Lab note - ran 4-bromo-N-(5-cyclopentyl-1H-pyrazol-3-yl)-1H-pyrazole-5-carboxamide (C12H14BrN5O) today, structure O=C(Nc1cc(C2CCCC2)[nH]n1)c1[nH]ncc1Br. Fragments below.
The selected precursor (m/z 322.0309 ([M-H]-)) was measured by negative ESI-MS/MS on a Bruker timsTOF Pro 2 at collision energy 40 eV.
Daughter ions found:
78.9200   12 Br-; 117.9296   5; 144.9408   32 C3H2BrN2-; 176.0830   100 C9H10N3O-
Collision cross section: 169.9
